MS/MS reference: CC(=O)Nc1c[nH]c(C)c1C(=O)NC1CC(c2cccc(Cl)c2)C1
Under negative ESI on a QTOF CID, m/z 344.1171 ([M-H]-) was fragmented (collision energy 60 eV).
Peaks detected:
(95.062 999) (C5H7N2-)
(137.072 182) (C7H9N2O-)
(120.032 160)
(105.046 129) (C6H5N2-)
(107.025 116)
(121.040 94) (C6H5N2O-)
(146.035 94) (C7H4N3O-)
(119.061 94) (C7H7N2-)
(104.038 86) (C6H4N2-)
(163.051 66) (C8H7N2O2-)
(119.024 39) (C6H3N2O-)
(93.047 28)
(117.045 27) (C7H5N2-)
(92.051 20) (C6H6N-)
CCS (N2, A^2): 191.6
